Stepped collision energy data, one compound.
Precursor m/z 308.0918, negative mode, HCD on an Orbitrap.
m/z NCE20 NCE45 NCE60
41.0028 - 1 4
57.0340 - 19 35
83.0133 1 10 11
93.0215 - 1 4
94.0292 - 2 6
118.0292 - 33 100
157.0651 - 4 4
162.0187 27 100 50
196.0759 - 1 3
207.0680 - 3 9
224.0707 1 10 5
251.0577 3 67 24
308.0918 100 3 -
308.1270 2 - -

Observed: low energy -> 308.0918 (C18H14NO4-) base peak; high energy -> 118.0292 (C7H4NO-) base peak.
1. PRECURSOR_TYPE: [M-H]-
2. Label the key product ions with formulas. 251.0577 C15H9NO3-; 162.0187 C8H4NO3-; 118.0292 C7H4NO-; 57.0340 C3H5O-
3. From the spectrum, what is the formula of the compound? C18H15NO4
4. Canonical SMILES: CC(=O)CC(c1ccccc1)c1c(O)c2ncccc2oc1=O
